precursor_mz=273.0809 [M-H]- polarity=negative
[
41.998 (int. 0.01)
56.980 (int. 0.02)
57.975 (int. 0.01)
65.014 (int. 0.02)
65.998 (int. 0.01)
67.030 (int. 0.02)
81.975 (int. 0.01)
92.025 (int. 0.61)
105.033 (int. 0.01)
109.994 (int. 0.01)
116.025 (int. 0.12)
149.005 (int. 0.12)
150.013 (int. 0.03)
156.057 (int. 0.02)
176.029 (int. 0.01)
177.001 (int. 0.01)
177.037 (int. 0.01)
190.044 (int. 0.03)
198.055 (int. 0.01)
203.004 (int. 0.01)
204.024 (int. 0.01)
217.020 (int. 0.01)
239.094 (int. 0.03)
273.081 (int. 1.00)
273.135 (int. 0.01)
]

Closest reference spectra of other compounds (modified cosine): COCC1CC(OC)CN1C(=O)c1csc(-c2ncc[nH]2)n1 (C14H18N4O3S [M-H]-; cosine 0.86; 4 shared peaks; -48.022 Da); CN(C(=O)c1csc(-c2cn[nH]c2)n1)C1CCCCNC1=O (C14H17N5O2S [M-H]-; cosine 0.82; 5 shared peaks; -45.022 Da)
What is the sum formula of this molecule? C13H14N4OS
Sum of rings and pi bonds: 9
Which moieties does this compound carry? amide; imidazole; thiazole
Write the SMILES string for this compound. C(=O)(c1csc(-c2cnc[nH]2)n1)N(CC=C)C1CC1
Instrument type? Orbitrap ID-X
Energy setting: NCE 20/30/45/60 merged
